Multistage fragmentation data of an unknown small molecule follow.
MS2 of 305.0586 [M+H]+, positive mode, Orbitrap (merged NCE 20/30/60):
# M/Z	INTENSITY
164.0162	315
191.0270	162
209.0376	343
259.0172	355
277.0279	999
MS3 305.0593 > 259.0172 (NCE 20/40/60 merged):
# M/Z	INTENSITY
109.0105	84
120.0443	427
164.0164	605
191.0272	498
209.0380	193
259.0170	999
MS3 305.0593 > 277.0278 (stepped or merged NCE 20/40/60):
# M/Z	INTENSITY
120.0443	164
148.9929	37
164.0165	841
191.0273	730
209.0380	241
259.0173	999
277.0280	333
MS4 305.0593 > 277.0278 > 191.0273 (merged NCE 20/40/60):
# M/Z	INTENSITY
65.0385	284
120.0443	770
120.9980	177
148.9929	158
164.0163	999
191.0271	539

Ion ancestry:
C14H13N2O4S+ -(C2H6O)-> C12H7N2O3S+
C14H13N2O4S+ -(C2H4)-> C12H9N2O4S+ -(C3H2O3)-> C9H7N2OS+
Q: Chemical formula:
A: C14H12N2O4S
Q: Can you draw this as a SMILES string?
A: CCOC(=O)c1cnc2sc3cc(OC)ccc3n2c1=O
